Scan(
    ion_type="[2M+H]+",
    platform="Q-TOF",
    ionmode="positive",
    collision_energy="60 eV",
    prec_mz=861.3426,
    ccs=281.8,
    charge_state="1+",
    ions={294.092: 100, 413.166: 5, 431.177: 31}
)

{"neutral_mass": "430.1675", "formula": "C21H26N4O4S", "smiles": "CCOc1ccc(NC(=O)CCc2nc3cc(S(=O)(=O)N(C)C)ccc3n2C)cc1"}
